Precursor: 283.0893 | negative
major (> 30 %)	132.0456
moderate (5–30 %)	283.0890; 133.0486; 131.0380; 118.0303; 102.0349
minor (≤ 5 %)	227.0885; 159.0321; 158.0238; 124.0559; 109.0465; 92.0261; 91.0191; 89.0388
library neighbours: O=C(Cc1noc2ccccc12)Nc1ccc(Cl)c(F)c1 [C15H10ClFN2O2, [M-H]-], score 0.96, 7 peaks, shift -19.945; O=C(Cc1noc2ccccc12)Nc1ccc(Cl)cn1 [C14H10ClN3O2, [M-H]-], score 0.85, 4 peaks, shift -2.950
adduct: [M-H]-
formula: C16H13FN2O2
fragments: 158.0238 C9H4NO2-; 132.0456 C8H6NO-; 131.0380 C8H5NO-; 124.0559 C7H7FN-; 118.0303 C7H4NO-; 102.0349 C7H4N-
name: 2-(1,2-benzoxazol-3-yl)-N-(3-fluoro-4-methylphenyl)acetamide
smiles: Cc1ccc(NC(=O)Cc2noc3ccccc23)cc1F
instrument: Bruker timsTOF Pro 2
collision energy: 40 eV
ccs: 163.4
